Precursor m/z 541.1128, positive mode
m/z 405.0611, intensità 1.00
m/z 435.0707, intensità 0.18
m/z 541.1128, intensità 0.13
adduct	[M+H-H2O]+
neutral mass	558.1162
candidate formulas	C30H22O11 (-0.2 ppm), C27H14N10O5 (+2.2 ppm), C21H31ClO13S (-2.3 ppm), C22H26F4O10S (-3.9 ppm), C25H24Cl2N6O5 (-4.4 ppm); 402 CHNOPSFCl formulas within 5 ppm
formula	C30H22O11
fragments	435.0707 C23H15O9+; 405.0611 C22H13O8+
smiles	O=C1c2c(O)cc(O)cc2OC12c1c(cc(O)c3c1OC(c1ccc(O)cc1)C(O)C3)OC2(O)c1ccc(O)cc1
instrument	Orbitrap ID-X
collision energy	20% (normalized)
